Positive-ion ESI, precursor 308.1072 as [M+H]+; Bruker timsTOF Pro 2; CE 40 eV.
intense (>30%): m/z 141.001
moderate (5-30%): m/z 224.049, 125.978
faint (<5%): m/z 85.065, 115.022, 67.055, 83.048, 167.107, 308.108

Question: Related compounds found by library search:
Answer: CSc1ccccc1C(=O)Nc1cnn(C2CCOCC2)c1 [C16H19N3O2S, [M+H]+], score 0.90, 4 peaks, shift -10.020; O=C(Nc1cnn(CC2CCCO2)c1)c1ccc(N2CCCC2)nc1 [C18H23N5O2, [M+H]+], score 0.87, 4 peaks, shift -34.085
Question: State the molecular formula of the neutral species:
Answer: C14H17N3O3S
Question: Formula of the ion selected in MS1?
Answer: C14H18N3O3S+
Question: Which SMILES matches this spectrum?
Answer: COc1ccsc1C(=O)Nc1cnn(CC2CCCO2)c1
